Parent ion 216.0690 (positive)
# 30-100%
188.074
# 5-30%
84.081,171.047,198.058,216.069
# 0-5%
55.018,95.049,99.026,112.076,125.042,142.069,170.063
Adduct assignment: [M+H]+
If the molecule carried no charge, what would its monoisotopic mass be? 215.0616
Candidate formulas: C9H13NO3S (+0.5 ppm), C7H7F2N5O (-0.7 ppm), C9H11ClFN3 (-3.9 ppm); 6 CHNOPSFCl formulas within 5 ppm
Neutral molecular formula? C9H13NO3S
Losses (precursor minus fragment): H2O (water) to 198.058; CO (carbon monoxide) to 188.074; CH3NO (formamide (or NH3 + CO)) to 171.047; CH2O2 (formic acid (or H2O + CO)) to 170.063
RDB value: 4
Top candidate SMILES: O=C(O)C1CSC2(CCCC2)C(=O)N1
Compound: (8S)-10-OXO-6-THIA-9-AZASPIRO[4.5]DECANE-8-CARBOXYLIC ACID
Instrument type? Orbitrap ID-X
Energy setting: NCE 20%
